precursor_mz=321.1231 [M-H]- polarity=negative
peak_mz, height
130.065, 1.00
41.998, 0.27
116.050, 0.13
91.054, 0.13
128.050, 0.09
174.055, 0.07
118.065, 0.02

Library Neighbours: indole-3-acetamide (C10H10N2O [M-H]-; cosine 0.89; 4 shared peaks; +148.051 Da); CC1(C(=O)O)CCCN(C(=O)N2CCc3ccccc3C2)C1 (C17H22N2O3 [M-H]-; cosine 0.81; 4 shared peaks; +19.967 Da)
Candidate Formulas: C14H27ClN2S2 (-0.1 ppm), C11H22N4O5S (-2.2 ppm), C19H18N2O3 (-4.2 ppm), C11H19FN4O6 (+4.7 ppm); 25 CHNOPSFCl formulas within 5 ppm
Formula: C19H18N2O3
Groups: carboxylic acid, amide, benzene ring, indole
Smiles: Cn1c(C(=O)NC(Cc2ccccc2)C(=O)O)cc2ccccc21
Name: EiM08-36801
Instrument: Orbitrap ID-X
Collision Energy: NCE 60%
